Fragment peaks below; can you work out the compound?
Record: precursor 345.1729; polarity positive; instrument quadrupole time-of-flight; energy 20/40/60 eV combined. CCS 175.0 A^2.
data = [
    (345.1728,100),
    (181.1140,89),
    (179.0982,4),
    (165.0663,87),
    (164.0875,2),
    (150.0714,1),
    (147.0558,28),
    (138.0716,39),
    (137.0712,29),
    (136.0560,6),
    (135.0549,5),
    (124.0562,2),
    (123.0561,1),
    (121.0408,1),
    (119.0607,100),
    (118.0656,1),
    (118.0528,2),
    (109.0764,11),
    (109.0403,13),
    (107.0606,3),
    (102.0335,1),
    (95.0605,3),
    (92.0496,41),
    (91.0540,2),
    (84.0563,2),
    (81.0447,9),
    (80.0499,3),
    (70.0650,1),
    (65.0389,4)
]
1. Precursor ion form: [M+H]+
2. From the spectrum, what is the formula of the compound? C18H21FN4O2
3. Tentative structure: O=C(c1c[nH]nc1C1CCOC1)N1CCN(c2ccc(F)cc2)CC1
